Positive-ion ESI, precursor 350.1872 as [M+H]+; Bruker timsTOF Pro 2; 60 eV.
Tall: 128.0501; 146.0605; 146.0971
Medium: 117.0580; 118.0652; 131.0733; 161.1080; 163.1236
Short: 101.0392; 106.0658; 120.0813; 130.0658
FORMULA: C21H23N3O2
GROUPS: amide; lactam; benzene ring; pyridine; piperidine
SMILES: O=C1CC(CC(=O)N2CCC(c3ccccn3)CC2)c2ccccc2N1
